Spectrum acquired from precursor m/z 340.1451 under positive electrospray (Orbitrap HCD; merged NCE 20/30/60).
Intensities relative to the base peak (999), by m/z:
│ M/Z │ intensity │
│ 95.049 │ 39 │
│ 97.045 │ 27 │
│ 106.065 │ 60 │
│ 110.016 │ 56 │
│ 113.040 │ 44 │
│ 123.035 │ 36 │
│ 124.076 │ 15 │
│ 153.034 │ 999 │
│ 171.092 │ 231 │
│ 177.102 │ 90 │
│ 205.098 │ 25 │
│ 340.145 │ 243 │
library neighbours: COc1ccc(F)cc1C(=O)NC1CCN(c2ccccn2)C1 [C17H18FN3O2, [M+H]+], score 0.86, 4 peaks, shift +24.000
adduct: [M+H]+
candidate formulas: C11H22FN5O4S (+0.5 ppm), C14H19ClFN7 (+1.1 ppm), C19H18FN3O2 (-1.4 ppm); 27 CHNOPSFCl formulas within 5 ppm
formula: C19H18FN3O2
fragments: 171.092 C11H11N2+; 153.034 C8H6FO2+; 106.065 C7H8N+
smiles: COc1ccc(C(=O)NCCc2ccn(-c3ccccc3)n2)c(F)c1
